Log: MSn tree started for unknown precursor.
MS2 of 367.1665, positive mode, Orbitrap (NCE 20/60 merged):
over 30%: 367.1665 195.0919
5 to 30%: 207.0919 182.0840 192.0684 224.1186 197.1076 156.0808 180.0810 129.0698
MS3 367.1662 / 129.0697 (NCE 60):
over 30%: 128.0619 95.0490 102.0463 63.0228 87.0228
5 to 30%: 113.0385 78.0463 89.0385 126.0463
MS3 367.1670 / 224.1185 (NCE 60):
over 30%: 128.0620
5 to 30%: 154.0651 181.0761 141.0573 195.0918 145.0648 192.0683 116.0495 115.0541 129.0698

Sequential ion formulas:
C22H19N6+, minus C12H10N6 gives C10H9+
C22H19N6+, minus C8H5N3 gives C14H14N3+
Q: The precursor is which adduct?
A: [M+H]+
Q: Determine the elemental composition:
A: C22H18N6
Q: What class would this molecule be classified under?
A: Benzenoids > Benzene and substituted derivatives > Benzonitriles
Q: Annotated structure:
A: Cc1cc(C=CC#N)cc(C)c1Nc1ccnc(Nc2ccc(C#N)cc2)n1
Q: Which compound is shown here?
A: Rilpivirine
